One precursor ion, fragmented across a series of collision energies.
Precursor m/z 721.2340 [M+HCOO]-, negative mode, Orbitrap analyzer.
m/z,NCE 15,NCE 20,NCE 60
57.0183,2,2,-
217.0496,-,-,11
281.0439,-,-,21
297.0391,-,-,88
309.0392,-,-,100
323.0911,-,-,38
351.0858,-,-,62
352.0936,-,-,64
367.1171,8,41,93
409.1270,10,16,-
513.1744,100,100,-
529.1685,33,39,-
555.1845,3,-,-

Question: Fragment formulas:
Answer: 513.1744 C27H29O10-, 367.1171 C21H19O6-, 352.0936 C20H16O6-, 351.0858 C20H15O6-
Question: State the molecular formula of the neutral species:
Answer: C33H40O15
Question: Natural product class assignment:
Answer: Shikimates and Phenylpropanoids / Flavonoids
Question: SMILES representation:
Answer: COc1ccc(-c2oc3c(CC=C(C)C)c(OC4OC(CO)C(O)C(O)C4O)cc(O)c3c(=O)c2OC2OC(C)C(O)C(O)C2O)cc1
Question: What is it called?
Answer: Icariin
